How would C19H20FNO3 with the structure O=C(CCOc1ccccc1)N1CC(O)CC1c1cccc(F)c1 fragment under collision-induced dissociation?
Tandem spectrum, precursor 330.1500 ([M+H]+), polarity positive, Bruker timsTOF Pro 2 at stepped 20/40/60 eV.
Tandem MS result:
Tall at m/z 107.050 / 147.061 / 149.061 / 164.088 / 208.098 / 236.109 / 312.140 / 330.150.
Medium at m/z 77.039 / 79.055 / 103.055 / 109.046 / 114.056 / 127.055 / 145.045 / 146.054 / 182.099 / 218.099.
Short at m/z 123.062 / 166.087.
